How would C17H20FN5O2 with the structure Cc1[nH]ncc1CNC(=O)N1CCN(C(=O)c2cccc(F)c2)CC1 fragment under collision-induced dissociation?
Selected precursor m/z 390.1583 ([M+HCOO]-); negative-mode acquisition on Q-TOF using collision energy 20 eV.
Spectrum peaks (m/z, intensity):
above 30% of base peak | 344.1524, 301.1472, 250.0998
5-30% | 207.0937
CCS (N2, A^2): 196.2
